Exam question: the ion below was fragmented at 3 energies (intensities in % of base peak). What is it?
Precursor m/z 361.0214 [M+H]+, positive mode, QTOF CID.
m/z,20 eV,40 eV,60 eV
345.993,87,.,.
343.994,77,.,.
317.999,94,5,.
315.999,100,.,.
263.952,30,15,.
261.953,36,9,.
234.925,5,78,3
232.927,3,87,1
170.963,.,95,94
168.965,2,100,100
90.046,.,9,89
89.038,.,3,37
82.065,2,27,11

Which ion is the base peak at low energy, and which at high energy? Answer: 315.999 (C12H15BrNO2S+) and 168.965 (C7H6Br+), respectively.
Fragments: 343.994 C13H15BrNO3S+, 315.999 C12H15BrNO2S+, 261.953 C8H9BrNO2S+, 232.927 C7H6BrO2S+, 168.965 C7H6Br+, 90.046 C7H6+, 89.038 C7H5+, 82.065 C5H8N+
Formula: C13H17BrN2O3S
Smiles: Cc1cc(S(=O)(=O)N2CCC(C(N)=O)CC2)ccc1Br
